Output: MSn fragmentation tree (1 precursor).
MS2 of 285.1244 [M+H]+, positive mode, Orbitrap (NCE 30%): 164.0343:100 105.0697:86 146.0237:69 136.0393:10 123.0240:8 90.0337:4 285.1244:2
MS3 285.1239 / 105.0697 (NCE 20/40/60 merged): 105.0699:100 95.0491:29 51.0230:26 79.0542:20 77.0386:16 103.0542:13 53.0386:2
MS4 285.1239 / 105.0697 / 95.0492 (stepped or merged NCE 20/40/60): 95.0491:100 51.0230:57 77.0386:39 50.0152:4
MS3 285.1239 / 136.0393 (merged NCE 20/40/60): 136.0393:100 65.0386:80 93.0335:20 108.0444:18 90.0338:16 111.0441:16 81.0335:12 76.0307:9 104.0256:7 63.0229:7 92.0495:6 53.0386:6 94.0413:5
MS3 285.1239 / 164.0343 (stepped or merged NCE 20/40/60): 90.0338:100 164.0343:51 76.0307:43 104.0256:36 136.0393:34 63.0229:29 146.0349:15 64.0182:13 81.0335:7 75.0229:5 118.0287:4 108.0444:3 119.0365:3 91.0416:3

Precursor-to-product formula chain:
C16H17N2O3+, minus C8H8N2O3 gives C8H9+
C16H17N2O3+, minus C9H11NO gives C7H6NO2+
C16H17N2O3+, minus C8H11N gives C8H6NO3+
{"formula": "C16H16N2O3", "smiles": "O=C(NO)c1cccc(C(=O)NCCc2ccccc2)c1"}
